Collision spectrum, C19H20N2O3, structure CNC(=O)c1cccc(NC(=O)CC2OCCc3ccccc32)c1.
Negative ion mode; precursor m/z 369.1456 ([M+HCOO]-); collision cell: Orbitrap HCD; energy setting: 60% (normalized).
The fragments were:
+++ [above 30% of base peak]	149.071 [C8H9N2O-]
++ [5-30%]	44.998; 92.050 [C6H6N-]
